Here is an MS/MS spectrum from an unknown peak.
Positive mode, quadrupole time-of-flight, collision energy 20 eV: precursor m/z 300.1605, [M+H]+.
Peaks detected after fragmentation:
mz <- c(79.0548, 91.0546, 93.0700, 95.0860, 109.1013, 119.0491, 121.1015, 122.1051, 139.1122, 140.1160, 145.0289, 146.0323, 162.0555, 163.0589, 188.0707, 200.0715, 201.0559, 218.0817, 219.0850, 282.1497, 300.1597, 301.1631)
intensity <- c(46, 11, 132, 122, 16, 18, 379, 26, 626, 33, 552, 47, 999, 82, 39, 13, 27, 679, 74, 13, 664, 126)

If [M+H]+ is correct, the neutral compound is 300.1605 - 1.0073 = 299.1532 Da.
Searched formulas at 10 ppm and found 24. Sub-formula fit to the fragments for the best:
C9H23FN5O3P +3.2 ppm, 76%
C18H21NO3 +3.6 ppm, 90%
C12H22N5O2P +7.1 ppm, 58%
C11H18FN7O2 +8.8 ppm, 58%
Highest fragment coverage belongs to C18H21NO3, which deviates by +3.6 ppm and has RDBE 9.
Interpreting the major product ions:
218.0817 C12H12NO3+, loss of C6H10
162.0555 C9H8NO2+, loss of C9H14O
145.0289 C9H5O2+, loss of C9H17NO
139.1122 C9H15O+, loss of C9H7NO2
121.1015 C9H13+, loss of C9H9NO3
95.0860 C7H11+, loss of C11H11NO3
93.0700 C7H9+, loss of C11H13NO3
These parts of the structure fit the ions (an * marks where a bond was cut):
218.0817 *OCCC(*)NC(=O)c1coc2ccccc12
162.0555 *NC(=O)c1coc2ccccc12
145.0289 *C(=O)c1coc2ccccc12
139.1122 *C1CCOC2(CCCC2)C1
The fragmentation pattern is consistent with c1oc2ccccc2c1C(=O)NC1CCOC2(CCCC2)C1, formula C18H21NO3.
